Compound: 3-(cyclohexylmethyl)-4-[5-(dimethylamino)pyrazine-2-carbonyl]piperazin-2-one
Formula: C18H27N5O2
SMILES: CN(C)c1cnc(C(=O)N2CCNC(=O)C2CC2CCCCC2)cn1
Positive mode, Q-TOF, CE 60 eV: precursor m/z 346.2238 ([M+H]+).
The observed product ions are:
strong (>30%): 80.038 [C4H4N2+] 95.061 [C5H7N2+]
medium (5-30%): 122.072 [C6H8N3+] 149.083 [C7H9N4+] 150.069
weak (<5%): 193.109 [C9H13N4O+]
